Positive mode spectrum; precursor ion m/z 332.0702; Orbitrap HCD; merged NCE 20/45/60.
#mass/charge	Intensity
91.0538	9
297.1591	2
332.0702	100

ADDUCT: [M+Na]+
FORMULA: C15H13F2NO4
CLASS: Quinolones and derivatives
SMILES: CCOC(=O)c1cn2c3c(c(F)c(F)cc3c1=O)OCC2C
